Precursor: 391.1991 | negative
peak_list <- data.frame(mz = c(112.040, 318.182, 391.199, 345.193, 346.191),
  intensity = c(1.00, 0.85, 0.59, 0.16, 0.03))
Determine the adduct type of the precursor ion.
[M+HCOO]-
What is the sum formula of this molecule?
C18H26N4O3
Annotated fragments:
345.193 C18H25N4O3-; 318.182 C17H24N3O3-; 112.040 C5H6NO2-
Assigned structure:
CNC(=O)C1CC(=O)N(C2CN(C(=O)CC3(C#N)CCCCC3)C2)C1
Instrument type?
Bruker timsTOF Pro 2
Collision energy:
20 eV
CCS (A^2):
193.6
